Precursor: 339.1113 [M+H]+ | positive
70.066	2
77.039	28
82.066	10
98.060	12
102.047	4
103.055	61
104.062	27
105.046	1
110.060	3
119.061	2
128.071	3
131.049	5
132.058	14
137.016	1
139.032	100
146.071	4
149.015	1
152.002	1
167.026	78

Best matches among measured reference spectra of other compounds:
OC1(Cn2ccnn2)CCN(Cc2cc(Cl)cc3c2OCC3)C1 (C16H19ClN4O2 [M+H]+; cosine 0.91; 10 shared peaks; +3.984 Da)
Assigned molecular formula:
C16H19ClN2O4
Elucidated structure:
O=C(NCc1cc(Cl)cc2c1OCC2)C1CCC(C(=O)O)NC1
Instrument:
Bruker timsTOF Pro 2
Energy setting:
60 eV
Collision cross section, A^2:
182.8
